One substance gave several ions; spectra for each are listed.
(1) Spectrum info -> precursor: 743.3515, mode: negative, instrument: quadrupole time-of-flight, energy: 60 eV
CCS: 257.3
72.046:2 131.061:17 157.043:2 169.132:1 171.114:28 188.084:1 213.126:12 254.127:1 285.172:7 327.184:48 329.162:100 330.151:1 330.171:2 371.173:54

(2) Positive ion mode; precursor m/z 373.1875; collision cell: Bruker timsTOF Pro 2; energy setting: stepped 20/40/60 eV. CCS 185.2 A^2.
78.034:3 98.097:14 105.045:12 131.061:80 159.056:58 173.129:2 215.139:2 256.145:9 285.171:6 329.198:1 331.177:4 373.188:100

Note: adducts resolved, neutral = 372.1794 from 743.3515 as [2M-H]-, 372.1802 from 373.1875 as [M+H]+.
Question: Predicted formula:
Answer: C19H24N4O4
Question: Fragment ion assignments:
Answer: from the [2M-H]- precursor, 329.162 C17H21N4O3-, 327.184 C18H23N4O2-, 213.126 C10H17N2O3-, 171.114 C8H15N2O2-, 131.061 C8H7N2-
Question: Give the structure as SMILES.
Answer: CC(=O)N(CC(=O)O)C1CCCN(C(=O)Cc2cn3ccccc3n2)CC1
